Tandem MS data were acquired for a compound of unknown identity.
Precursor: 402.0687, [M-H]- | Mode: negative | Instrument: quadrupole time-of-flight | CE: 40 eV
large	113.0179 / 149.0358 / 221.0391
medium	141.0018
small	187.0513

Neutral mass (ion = [M-H]-): 402.0687 + 1.0073 = 403.0760 Da.
203 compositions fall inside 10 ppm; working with C19H18ClN3O3S (+0.6 ppm; RDBE 12).
Here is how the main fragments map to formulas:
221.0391 C10H9N2O2S-, loss of C9H8ClNO
113.0179 C4H5N2S-, loss of C15H12ClNO3
Observed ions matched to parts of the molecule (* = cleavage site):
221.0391 *Cc1csc(NC(=O)c2ccoc2C)n1
113.0179 *Cc1csc(N*)n1
Our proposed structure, C(C)(NC(=O)Cc1csc(NC(=O)c2ccoc2C)n1)c1cccc(Cl)c1, matches the formula C19H18ClN3O3S.
